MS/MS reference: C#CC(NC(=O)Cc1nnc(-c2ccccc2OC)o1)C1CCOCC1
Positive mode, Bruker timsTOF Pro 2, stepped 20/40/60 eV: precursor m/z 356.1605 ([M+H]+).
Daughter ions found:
+++ over 30%: m/z 135.045 [C8H7O2+], 356.161 [C19H22N3O4+]
++ 5 to 30%: m/z 77.039 [C6H5+], 91.054 [C7H7+], 133.053 [C8H7NO+], 175.051 [C9H7N2O2+], 216.078 [C11H10N3O2+], 217.062 [C11H9N2O3+], 234.088 [C11H12N3O3+]
+ up to 5%: m/z 79.055 [C6H7+], 83.049 [C5H7O+], 93.070 [C7H9+], 123.081 [C8H11O+], 146.060 [C9H8NO+], 189.067 [C10H9N2O2+], 272.103 [C14H14N3O3+]
